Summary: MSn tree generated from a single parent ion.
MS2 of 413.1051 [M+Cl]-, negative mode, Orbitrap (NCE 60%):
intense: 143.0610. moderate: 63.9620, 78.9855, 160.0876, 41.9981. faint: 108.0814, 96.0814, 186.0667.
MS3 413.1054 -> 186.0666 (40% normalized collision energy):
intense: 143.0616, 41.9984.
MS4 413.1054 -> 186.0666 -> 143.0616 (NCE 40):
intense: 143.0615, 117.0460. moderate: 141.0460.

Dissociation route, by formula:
C17H22ClN4O4S- -(C7H14ClNO3S)-> C10H8N3O- -(CHNO)-> C9H7N2-
{"formula": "C17H22N4O4S", "smiles": "CC(NC(=O)N1CCOC2(CCS(=O)(=O)C2)C1)c1nc2ccccc2[nH]1"}
